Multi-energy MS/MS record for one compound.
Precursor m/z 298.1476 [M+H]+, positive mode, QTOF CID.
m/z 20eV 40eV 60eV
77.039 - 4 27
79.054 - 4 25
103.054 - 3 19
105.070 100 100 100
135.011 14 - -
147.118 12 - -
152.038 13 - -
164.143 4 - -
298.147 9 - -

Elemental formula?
C15H23NO3S
Candidate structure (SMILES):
CCC(Cc1ccc(C)cc1)NC(=O)CCS(C)(=O)=O
